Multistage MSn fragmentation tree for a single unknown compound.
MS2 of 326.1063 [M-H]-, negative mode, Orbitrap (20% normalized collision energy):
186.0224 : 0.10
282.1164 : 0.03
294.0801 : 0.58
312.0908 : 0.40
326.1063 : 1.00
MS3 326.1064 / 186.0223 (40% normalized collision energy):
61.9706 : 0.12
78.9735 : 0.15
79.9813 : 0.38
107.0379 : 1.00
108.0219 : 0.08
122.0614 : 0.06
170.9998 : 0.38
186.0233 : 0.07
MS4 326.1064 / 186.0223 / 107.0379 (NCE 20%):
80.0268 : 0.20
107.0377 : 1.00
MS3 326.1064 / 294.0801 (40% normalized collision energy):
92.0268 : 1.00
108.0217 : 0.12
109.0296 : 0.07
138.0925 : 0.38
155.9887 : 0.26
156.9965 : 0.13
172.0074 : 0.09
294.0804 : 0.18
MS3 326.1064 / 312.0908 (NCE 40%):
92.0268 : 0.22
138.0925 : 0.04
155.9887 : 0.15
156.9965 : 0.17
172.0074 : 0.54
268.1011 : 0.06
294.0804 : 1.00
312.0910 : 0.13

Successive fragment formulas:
C15H20NO5S-, minus C8H12O2 gives C7H8NO3S-, minus CH3O2S gives C6H5NO-
C15H20NO5S-, minus CH4O gives C14H16NO4S-
C15H20NO5S-, minus CH2 gives C14H18NO5S-
1. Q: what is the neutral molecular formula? C15H21NO5S
2. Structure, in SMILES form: COc1cccc(S(=O)(=O)N2CCC(CCC(=O)O)CC2)c1
